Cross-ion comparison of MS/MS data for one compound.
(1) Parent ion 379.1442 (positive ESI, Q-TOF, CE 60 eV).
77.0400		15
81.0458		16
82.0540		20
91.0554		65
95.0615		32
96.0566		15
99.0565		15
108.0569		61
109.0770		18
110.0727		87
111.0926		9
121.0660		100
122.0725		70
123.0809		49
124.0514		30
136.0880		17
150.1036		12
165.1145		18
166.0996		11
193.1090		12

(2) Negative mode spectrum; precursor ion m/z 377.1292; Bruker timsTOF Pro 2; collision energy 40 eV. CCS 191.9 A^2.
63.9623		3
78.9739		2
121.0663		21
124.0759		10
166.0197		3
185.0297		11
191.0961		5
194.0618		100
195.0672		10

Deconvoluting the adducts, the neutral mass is 378.1369 from 379.1442 as [M+H]+, 378.1365 from 377.1292 as [M-H]-.
Formula	C17H22N4O4S
Fragments	from the [M-H]- precursor, 121.0663 C8H9O-
Smiles	COc1cccc(CS(=O)(=O)NC2CCCN(c3ccnn3C)C2=O)c1
